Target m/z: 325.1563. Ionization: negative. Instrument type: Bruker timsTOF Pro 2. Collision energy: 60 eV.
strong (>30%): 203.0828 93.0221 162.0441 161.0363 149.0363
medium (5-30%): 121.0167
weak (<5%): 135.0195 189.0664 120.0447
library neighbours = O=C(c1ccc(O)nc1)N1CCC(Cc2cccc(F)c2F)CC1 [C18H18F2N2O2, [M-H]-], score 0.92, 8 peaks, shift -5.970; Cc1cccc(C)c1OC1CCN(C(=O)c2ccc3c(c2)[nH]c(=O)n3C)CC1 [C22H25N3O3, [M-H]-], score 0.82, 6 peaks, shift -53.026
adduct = [M-H]-
formula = C19H22N2O3
fragments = 203.0828 C11H11N2O2-, 162.0441 C8H6N2O2-, 161.0363 C8H5N2O2-, 149.0363 C7H5N2O2-, 135.0195 C6H3N2O2-, 121.0167 C6H3NO2-, 93.0221 C5H3NO-
smiles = COc1ccc(CC2CCN(C(=O)c3ccc(O)nc3)CC2)cc1
